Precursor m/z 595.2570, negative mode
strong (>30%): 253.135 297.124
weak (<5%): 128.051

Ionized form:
[2M-H]-
Write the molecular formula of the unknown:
C17H18N2O3
DBE:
10
Structure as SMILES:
CC1CCC(C(=O)O)CN1C(=O)c1ccc2ccccc2n1
Instrument:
Bruker timsTOF Pro 2
Energy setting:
20/40/60 eV combined
CCS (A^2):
227.3
